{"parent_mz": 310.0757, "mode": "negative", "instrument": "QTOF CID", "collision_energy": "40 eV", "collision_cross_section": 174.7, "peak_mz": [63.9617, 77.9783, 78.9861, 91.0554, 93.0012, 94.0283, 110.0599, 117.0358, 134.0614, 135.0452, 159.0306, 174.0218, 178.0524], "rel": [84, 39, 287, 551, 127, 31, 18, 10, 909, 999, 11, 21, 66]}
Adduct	[M-H]-
Formula	C14H17NO5S
Smiles	C(C(=O)NC1CCCS(=O)(=O)C1)c1cccc(C(=O)O)c1
